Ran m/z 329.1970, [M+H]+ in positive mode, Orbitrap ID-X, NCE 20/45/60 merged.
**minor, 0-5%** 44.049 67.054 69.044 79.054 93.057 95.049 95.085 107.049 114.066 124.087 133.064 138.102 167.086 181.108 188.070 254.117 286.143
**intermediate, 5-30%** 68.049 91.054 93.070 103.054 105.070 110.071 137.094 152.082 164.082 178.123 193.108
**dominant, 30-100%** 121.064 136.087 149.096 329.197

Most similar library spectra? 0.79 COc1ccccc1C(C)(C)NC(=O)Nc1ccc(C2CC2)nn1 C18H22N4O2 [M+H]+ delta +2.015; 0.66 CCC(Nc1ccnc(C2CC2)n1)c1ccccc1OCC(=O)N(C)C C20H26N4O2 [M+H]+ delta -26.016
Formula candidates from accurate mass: C14H29FO7 (0.0 ppm), C18H24N4O2 (-0.6 ppm), C15H28ClF3N2 (+1.3 ppm), C13H24F4N4O (+3.3 ppm); 16 CHNOPSFCl formulas within 5 ppm
Best-fit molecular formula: C18H24N4O2
Proposed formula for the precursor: C18H25N4O2+
Fingerprint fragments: 91.054 = benzyl/tropylium
Deduced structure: CCOc1ccccc1CCNC(=O)C1CCc2nc(C)nn2C1
